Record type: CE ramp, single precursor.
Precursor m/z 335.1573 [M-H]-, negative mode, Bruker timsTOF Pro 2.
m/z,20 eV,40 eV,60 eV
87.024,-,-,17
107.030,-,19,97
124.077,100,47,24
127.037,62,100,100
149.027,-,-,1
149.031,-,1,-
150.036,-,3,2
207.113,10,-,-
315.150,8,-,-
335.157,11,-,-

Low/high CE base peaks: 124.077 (C7H10NO-) / 127.037 (C7H5F2-).
1. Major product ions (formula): 207.113 C11H15N2O2-; 127.037 C7H5F2-; 124.077 C7H10NO-; 107.030 C7H4F-; 87.024 C7H3-
2. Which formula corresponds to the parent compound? C18H22F2N2O2
3. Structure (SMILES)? O=C(Cc1cc(F)ccc1F)NC1CCCC(C(=O)NC2CC2)C1
4. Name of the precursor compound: N-cyclopropyl-3-[2-(2,5-difluorophenyl)acetamido]cyclohexane-1-carboxamide
